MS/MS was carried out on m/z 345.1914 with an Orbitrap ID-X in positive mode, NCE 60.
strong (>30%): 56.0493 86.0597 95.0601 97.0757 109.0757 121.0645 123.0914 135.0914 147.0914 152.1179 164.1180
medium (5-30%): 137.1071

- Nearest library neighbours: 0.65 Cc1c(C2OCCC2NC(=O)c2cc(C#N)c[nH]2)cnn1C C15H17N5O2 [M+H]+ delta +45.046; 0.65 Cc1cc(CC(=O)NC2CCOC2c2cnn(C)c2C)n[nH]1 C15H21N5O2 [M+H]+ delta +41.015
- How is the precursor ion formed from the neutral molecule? [M+H]+
- Possible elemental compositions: C14H28F3N2O2P (+0.2 ppm), C18H24N4O3 (-2.1 ppm), C11H24N10OS (-4.1 ppm); 24 CHNOPSFCl formulas within 5 ppm
- Suggest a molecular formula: C18H24N4O3
- Peak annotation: 164.1180 C9H14N3+, 152.1179 C8H14N3+, 121.0645 C8H9O+, 109.0757 C6H9N2+, 56.0493 C3H6N+
- Putative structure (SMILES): Cc1c(C2OCCC2NC(=O)NC(C)c2cccc(O)c2)cnn1C
